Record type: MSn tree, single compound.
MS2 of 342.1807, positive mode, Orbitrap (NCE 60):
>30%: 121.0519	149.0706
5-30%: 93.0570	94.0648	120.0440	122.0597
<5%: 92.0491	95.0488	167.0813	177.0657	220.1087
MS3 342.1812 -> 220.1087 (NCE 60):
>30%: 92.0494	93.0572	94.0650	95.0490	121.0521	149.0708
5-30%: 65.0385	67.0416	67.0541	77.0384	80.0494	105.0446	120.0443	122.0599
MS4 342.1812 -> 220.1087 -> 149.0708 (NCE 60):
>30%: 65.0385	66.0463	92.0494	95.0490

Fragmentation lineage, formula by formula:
C19H24N3O3+ -(C8H10O)-> C11H14N3O2+ -(C3H5NO)-> C8H9N2O+
ADDUCT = [M+H]+
FORMULA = C19H23N3O3
SMILES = Cc1cc(C)cc(OCCNC(=O)Cn2nc(C3CC3)ccc2=O)c1
